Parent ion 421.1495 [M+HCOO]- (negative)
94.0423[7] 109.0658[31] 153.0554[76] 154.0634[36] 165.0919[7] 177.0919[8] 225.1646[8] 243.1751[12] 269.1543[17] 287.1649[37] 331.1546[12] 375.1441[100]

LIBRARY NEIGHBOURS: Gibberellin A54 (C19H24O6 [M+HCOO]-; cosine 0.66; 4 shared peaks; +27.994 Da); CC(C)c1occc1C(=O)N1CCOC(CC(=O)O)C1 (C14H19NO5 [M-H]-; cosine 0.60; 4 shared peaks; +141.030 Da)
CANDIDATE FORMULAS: C14H17FN10O2 (-1.9 ppm), C20H24O7 (-2.4 ppm), C15H28Cl2F2N2O2 (+4.5 ppm), C12H16F4N10 (+4.6 ppm); 55 CHNOPSFCl formulas within 5 ppm
FORMULA: C20H24O7
PRECURSOR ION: C21H25O9-
FRAGMENTS: 375.1441 C20H23O7-; 287.1649 C18H23O3-; 153.0554 C8H9O3-
NEUTRAL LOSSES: CH2O2 (formic acid from the adduct) to 375.1441
CLASS: Lipids and lipid-like molecules > Prenol lipids
SMILES: CC(=CC=CC1(C)OC(=O)C23CC=C(C(=O)O)CCC2(O)C1CC3)C(=O)O
NAME: Demethoxydeacetoxypseudolaric acid b
INSTRUMENT: Orbitrap ID-X, MSn scans merged into one pseudo-MS2
COLLISION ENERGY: stepped or merged NCE 15/20/40/60
